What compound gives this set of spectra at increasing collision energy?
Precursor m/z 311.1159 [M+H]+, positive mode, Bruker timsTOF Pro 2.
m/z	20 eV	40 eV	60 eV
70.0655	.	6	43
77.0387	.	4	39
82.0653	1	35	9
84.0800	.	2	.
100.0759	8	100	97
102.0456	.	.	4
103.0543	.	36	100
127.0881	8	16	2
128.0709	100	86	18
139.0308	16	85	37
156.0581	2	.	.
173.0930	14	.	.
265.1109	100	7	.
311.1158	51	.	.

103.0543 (C8H7+) becomes the base peak at high energy, while 265.1109 (C14H18ClN2O+) holds that role at low energy.
FRAGMENTS: 265.1109 C14H18ClN2O+; 173.0930 C7H13N2O3+; 139.0308 C8H8Cl+; 128.0709 C6H10NO2+; 127.0881 C6H11N2O+; 103.0543 C8H7+; 100.0759 C5H10NO+; 82.0653 C5H8N+
FORMULA: C15H19ClN2O3
SMILES: CC(NC(=O)CN1CCCC1C(=O)O)c1ccccc1Cl
